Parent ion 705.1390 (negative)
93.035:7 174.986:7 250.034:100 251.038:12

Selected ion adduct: [2M-H]-
What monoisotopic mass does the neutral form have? 353.0733
Suggest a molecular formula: C16H16FNO5S
Product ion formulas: 250.034 C12H9FNO2S-
SMILES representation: CC(O)CN(c1ccccc1)S(=O)(=O)c1ccc(F)c(C(=O)O)c1
Which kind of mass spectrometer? Bruker timsTOF Pro 2
Collision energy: 60 eV
CCS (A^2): 243.4
